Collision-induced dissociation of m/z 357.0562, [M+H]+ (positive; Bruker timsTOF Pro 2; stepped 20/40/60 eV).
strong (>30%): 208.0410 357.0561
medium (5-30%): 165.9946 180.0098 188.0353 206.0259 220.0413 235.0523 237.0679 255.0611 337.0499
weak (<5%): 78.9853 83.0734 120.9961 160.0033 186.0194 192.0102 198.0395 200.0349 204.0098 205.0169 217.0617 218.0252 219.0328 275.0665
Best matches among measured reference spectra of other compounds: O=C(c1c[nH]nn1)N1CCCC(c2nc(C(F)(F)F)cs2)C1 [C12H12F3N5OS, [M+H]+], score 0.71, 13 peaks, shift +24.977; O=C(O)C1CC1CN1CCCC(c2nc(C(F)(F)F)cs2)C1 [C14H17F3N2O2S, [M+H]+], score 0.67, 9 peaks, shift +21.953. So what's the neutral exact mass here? 356.0476. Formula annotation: C12H15F3N2O3S2. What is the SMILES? CS(=O)(=O)CC(=O)N1CCCC(c2nc(C(F)(F)F)cs2)C1.
